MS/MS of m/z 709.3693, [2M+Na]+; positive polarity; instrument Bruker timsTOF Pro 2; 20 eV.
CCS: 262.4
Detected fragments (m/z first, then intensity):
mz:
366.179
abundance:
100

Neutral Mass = 343.1896
Formula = C19H25N3O3
Rdbe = 9
